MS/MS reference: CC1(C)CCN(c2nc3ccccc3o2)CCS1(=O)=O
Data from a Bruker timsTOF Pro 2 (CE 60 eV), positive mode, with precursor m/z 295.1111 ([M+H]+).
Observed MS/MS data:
major (>30%): 147.0560
moderate (5-30%): 77.0396 / 92.0262 / 93.0338 / 119.0373 / 120.0447 / 134.0482 / 146.0478
CCS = 164.3
